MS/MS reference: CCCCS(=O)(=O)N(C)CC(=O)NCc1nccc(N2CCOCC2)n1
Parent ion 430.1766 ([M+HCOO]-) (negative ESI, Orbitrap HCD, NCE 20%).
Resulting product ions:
44.998 100
121.032 8
384.168 6
